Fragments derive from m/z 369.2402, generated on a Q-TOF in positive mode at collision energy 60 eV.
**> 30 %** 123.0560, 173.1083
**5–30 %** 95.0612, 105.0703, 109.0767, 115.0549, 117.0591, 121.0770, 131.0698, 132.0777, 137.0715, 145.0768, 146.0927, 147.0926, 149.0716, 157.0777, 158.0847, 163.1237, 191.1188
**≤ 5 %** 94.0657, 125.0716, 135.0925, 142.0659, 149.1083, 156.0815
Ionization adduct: [M+H]+. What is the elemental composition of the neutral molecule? C20H28N6O. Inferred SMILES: Cn1cc(C(=O)N2CCCC(c3ccnc(N)n3)C2)c(C2CCCCC2)n1. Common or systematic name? 4-[1-(3-cyclohexyl-1-methyl-1H-pyrazole-4-carbonyl)piperidin-3-yl]pyrimidin-2-amine.
